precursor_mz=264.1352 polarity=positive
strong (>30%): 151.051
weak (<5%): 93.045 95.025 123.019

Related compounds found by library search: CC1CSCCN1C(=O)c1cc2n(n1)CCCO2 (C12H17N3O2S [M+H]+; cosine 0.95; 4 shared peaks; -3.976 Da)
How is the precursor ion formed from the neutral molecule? [M+H]+
Formulas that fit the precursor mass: C10H18FN3O4 (-0.8 ppm), C13H17N3O3 (+3.5 ppm), C7H18N7O2P (+7.5 ppm), C10H21N3O3S (-9.3 ppm); 11 CHNOPSFCl formulas within 10 ppm
Best-fit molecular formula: C13H17N3O3
Groups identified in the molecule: amide, morpholine, pyrazole
Predicted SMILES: C(=O)(c1cc2n(n1)CCCO2)N1CCOCC12CC2
Which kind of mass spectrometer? Bruker timsTOF Pro 2
Collision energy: 40 eV
Collision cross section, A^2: 157.2
